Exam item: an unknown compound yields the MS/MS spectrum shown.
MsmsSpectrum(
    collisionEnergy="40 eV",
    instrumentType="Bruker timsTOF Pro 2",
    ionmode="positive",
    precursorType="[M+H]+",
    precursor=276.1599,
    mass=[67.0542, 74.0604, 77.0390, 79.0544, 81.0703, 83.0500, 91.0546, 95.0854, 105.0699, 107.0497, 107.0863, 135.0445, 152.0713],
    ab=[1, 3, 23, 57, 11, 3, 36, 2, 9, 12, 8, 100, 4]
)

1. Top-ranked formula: C16H21NO3
2. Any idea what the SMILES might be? Cc1ccc(O)c(C(=O)NC2CCOC(C3CC3)C2)c1
